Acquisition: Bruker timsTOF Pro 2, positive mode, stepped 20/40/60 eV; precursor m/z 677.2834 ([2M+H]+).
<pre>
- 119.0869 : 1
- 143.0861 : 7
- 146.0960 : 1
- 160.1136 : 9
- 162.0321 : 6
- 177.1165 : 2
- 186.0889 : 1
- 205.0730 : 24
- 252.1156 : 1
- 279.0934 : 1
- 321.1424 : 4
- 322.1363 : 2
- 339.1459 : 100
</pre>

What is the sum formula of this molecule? C18H18N4O3
What's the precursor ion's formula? C36H37N8O6+
Canonical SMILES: C1(C)(c2ccccc2)CN(C(=O)c2cccn3c(=O)[nH]nc23)CCO1
